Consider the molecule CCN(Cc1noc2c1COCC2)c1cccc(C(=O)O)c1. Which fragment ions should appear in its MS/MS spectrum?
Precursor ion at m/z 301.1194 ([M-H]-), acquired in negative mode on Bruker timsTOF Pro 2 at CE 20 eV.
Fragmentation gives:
msms:
- [164.0717, 1.00]
- [301.1198, 0.39]
- [148.0404, 0.14]
- [229.0986, 0.10]
- [94.0305, 0.10]
- [176.0717, 0.05]
- [124.0406, 0.05]
- [178.0879, 0.05]
- [185.1086, 0.03]
- [120.0815, 0.03]
- [271.1086, 0.03]
- [118.0664, 0.02]
